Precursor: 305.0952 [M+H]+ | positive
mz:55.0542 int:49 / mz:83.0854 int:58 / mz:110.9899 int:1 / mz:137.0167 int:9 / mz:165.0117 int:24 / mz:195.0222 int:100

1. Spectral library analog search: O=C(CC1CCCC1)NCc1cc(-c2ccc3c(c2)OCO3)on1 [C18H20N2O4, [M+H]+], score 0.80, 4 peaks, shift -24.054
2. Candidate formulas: C15H16N2O3S (-0.8 ppm), C16H9FN6 (+2.1 ppm), C15H19ClF2S (+5.0 ppm); 32 CHNOPSFCl formulas within 5 ppm
3. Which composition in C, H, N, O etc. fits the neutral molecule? C15H16N2O3S
4. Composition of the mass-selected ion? C15H17N2O3S+
5. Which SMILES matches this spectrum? O=C(Nc1nc2cc3c(cc2s1)OCO3)C1CCCCC1
6. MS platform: Orbitrap ID-X
7. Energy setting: NCE 60%
